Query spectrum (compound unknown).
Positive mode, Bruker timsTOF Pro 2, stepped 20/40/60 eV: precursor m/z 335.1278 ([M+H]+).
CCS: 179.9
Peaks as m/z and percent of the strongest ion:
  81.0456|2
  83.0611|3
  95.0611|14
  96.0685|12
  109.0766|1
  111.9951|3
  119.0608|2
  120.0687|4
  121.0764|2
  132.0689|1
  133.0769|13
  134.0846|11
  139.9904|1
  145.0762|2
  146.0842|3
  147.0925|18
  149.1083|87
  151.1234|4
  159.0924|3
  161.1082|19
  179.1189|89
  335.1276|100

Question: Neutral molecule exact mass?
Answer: 334.1197
Question: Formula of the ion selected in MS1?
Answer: C16H20ClN4O2+
Question: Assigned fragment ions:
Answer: 161.1082 C10H13N2+; 147.0925 C9H11N2+; 133.0769 C8H9N2+; 96.0685 C5H8N2+; 95.0611 C5H7N2+
Question: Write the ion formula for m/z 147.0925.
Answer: C9H11N2+
Question: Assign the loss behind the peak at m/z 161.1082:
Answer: C6H7ClN2O2
Question: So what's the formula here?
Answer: C16H19ClN4O2
Question: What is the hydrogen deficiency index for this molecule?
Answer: 9
Question: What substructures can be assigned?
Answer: amide; pyridine; imidazole; aryl chloride
Question: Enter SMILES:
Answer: c1nc(C(=O)NC(c2nccn2C)C2CCOCC2)ccc1Cl
Question: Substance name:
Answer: 5-chloro-N-[(1-methyl-1H-imidazol-2-yl)(oxan-4-yl)methyl]pyridine-2-carboxamide
